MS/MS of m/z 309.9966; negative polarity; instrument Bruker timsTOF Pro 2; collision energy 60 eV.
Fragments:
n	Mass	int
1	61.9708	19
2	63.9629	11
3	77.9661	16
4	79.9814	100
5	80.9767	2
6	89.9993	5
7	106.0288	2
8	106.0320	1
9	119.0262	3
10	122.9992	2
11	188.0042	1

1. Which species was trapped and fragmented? [M-H]-
2. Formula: C11H9N3O4S2
3. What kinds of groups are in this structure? sulfonamide; furan; thiophene
4. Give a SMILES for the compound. Cc1oc(-c2nc(-c3ccsc3)no2)cc1S(N)(=O)=O
